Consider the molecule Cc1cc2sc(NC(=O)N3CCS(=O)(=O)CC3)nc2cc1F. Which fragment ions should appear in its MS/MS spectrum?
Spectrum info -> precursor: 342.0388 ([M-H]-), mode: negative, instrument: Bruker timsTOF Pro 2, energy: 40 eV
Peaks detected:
63.9625;5 134.0286;10 154.0130;6 181.0238;100
